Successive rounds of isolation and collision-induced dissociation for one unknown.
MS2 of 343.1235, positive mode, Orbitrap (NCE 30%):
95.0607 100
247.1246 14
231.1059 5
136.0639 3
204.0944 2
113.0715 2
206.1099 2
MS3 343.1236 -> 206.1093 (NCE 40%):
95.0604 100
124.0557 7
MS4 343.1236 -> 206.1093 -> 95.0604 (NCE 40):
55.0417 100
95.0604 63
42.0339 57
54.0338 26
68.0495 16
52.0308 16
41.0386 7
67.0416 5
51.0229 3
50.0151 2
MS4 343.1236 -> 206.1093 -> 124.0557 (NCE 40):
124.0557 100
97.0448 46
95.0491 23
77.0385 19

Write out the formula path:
C14H20FN4O3S+ -(C3H7NO3S)-> C11H13FN3+ -(C6H6FN)-> C5H7N2+
C14H20FN4O3S+ -(C3H7NO3S)-> C11H13FN3+ -(C4H6N2)-> C7H7FN+
Question: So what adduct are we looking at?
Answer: [M+H]+
Question: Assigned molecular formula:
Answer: C14H19FN4O3S
Question: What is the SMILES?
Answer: CC(CO)NS(=O)(=O)c1cc(F)ccc1NCc1ccn(C)n1
